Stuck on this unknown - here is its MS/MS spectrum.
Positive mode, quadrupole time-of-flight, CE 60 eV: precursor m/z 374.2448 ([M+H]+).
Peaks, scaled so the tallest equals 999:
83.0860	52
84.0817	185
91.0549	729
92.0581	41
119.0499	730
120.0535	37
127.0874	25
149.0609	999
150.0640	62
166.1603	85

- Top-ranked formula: C21H31N3O3
- Does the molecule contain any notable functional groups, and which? tertiary amine, urea, benzene ring, piperidine
- Structural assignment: CC(NC(=O)NC1CCN(C2CCCCC2)CC1)c1ccc2c(c1)OCO2
- Name: 3-[1-(1,3-dioxaindan-5-yl)ethyl]-1-(1-cyclohexylpiperidin-4-yl)urea
